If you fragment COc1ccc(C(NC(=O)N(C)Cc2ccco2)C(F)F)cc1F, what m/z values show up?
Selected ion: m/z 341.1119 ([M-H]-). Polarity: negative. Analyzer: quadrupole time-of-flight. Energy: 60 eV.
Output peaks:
# mz,RA,ion
191.0267,27,
150.0123,14,
149.0285,10,
149.0244,2,
136.0204,42,
110.0612,18,C6H8NO-
94.0306,100,
83.0497,4,C5H7O-
